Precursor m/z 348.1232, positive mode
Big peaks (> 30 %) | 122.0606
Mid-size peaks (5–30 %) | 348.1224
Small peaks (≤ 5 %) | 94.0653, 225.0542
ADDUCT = [M+H]+
FORMULA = C16H18ClN5O2
FRAGMENTS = 122.0606 C7H8NO+
GROUPS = amide; methoxy; pyridine; pyrrolidine; pyrimidine; aryl chloride
SMILES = COc1ccc(CNC(=O)c2nc(N3CCCC3)ncc2Cl)cn1
INSTRUMENT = Bruker timsTOF Pro 2
COLLISION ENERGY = 20 eV
CCS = 186.5
